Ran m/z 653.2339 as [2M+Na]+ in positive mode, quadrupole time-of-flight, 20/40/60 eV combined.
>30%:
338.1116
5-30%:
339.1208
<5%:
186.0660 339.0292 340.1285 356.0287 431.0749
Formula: C16H17N3O4
Fragments: 338.1116 C16H17N3NaO4+
Name: 3-{3-[(furan-2-yl)formamido]propanamido}-N-methylbenzamide
Smiles: c1(C(=O)NC)cccc(NC(=O)CCNC(=O)c2ccco2)c1
